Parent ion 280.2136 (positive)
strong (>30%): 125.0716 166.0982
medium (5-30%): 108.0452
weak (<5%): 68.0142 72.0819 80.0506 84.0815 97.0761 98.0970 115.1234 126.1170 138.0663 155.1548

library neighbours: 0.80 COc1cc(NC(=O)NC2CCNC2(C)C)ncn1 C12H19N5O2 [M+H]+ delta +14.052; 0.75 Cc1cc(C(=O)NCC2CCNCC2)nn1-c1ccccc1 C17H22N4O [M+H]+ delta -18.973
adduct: [M+H]+
formula: C14H25N5O
fragments: 166.0982 C8H12N3O+; 155.1548 C9H19N2+; 98.0970 C6H12N+; 97.0761 C5H9N2+; 84.0815 C5H10N+
smiles: CCN1CCN(C(C)CNc2cc(OC)ncn2)CC1
name: N-[2-(4-ethylpiperazin-1-yl)propyl]-6-methoxypyrimidin-4-amine
instrument: Bruker timsTOF Pro 2
collision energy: 40 eV
ccs: 165.6
